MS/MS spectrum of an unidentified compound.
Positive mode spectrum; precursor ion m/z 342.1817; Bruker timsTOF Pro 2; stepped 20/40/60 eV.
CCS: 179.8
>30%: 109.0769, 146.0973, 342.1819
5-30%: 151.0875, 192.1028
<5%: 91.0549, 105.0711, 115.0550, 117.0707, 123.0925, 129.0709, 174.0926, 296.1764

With [M+H]+ as the ion type, we get M = 342.1817 - 1.0073 = 341.1744.
Mass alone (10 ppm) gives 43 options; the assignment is C19H23N3O3, error +1.4 ppm, RDBE 10.
Product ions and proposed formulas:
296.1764 C18H22N3O+, loss of formic acid (or H2O + CO) (CH2O2)
192.1028 C11H14NO2+, loss of C8H10N2O
151.0875 C8H11N2O+, loss of C11H13NO2
146.0973 C10H12N+, loss of C9H12N2O3
117.0707 C9H9+, loss of C10H15N3O3
109.0769 C6H9N2+, loss of C13H15NO3
Result: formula C19H23N3O3, SMILES Cc1nn(C)cc1CCC(=O)N1CCC(C(=O)O)(c2ccccc2)C1
